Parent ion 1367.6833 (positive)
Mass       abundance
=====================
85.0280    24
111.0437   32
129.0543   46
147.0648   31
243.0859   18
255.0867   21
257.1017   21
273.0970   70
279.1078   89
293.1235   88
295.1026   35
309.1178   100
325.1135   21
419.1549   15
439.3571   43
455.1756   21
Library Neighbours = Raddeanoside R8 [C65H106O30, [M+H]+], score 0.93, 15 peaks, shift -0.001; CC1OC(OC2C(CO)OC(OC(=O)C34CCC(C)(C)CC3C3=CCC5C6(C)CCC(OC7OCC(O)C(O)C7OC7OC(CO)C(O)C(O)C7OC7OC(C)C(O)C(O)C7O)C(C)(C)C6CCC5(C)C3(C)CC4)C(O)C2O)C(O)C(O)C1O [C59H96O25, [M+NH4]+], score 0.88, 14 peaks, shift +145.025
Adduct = [M+H]+
Formula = C65H106O30
Fragments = 309.1178 C12H21O9+; 293.1235 C12H21O8+; 279.1078 C11H19O8+
Rdbe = 13
Np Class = Terpenoids / Triterpenoids / Oleanane triterpenoids
Groups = ester, alcohol, glycoside
Smiles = C1(OC2COC(OC3CCC4(C)C(CCC5(C)C4CC=C4C6CC(C)(C)CCC6(C(=O)OC6OC(COC7OC(CO)C(OC8OC(C)C(O)C(O)C8O)C(O)C7O)C(O)C(O)C6O)CCC45C)C3(C)C)C(OC3OC(C)C(O)C(O)C3O)C2O)OC(CO)C(O)C(O)C1O
Name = Hederacolchiside E
Main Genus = Hedera
Instrument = Orbitrap ID-X
Collision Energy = NCE 15%
